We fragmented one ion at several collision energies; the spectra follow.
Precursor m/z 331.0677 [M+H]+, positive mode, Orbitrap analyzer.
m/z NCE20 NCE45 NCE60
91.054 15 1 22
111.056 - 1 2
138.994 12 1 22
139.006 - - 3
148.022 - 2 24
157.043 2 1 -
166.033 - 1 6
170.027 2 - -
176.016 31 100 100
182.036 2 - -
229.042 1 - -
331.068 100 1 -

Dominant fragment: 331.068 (C15H15N4OS2+) at low energy, 176.016 (C9H6NOS+) at high energy.
{"fragments": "176.016 C9H6NOS+, 148.022 C8H6NS+", "formula": "C15H14N4OS2", "smiles": "Cc1nc2ccc(C(=O)Nc3c4c(nn3C)CSC4)cc2s1"}
